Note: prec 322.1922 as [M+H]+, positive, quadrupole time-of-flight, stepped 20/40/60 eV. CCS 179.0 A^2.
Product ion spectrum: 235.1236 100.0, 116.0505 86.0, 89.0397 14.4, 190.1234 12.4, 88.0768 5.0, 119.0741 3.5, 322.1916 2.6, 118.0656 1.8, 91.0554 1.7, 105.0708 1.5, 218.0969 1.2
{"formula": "C20H23N3O", "smiles": "N#Cc1ccc(CNCC(c2ccccc2)N2CCOCC2)cc1"}
